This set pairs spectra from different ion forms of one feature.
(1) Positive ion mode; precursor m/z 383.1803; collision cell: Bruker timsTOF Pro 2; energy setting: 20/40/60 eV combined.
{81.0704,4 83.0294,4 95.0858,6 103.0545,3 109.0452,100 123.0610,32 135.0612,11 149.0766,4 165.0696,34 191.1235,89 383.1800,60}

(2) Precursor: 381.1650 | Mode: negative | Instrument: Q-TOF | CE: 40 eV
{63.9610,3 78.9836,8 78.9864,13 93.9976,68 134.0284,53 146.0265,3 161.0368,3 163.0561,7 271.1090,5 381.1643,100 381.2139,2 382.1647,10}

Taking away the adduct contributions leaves 382.1730 from 383.1803 as [M+H]+; 382.1723 from 381.1650 as [M-H]-.
Elemental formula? C19H27FN2O3S
Annotated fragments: from the [M-H]- precursor, 163.0561 C10H8FO-, 134.0284 C4H8NO2S-, 93.9976 CH4NO2S-, 78.9864 CH3O2S-
Give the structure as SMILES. CS(=O)(=O)NC1CCN(C(=O)C2(Cc3cccc(F)c3)CCCCC2)C1
